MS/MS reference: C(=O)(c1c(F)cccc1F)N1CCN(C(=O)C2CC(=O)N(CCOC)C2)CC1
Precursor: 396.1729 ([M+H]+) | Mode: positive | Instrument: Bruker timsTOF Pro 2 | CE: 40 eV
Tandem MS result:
364.1473 100 C18H20F2N3O3+
335.1204 18 C17H17F2N2O3+
309.1054 31 C15H15F2N2O3+
227.0998 25 C11H13F2N2O+
210.0733 19 C11H10F2NO+
141.0153 48 C7H3F2O+
110.0609 96
88.0762 41 C4H10NO+
